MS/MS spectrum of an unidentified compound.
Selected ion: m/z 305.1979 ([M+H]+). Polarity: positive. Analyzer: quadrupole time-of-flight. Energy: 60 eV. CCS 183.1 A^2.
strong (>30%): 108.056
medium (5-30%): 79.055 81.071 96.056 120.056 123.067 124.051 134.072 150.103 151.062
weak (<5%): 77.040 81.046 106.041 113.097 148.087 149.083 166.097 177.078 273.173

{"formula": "C16H24N4O2", "smiles": "COC1(c2nc(-c3cn(C)nc3C(C)C)no2)CCCCC1"}
